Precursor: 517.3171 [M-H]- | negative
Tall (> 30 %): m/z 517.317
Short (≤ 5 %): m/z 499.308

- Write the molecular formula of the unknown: C30H46O7
- Name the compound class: Lipids and lipid-like molecules / Prenol lipids
- Pathway/superclass/class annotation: Terpenoids / Triterpenoids
- What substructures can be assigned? carboxylic acid; ketone; alcohol; steroid-type tetracycle
- SMILES: C1(=O)CC2(C)C(C(C)CC(=O)CC(C)C(=O)O)CC(O)C2(C)C2=C1C1(C)CCC(O)C(C)(C)C1CC2O
- What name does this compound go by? Ganoderic Acid C2
- Where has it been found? Ganoderma lucidum
- MS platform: Orbitrap ID-X
- CE: NCE 20
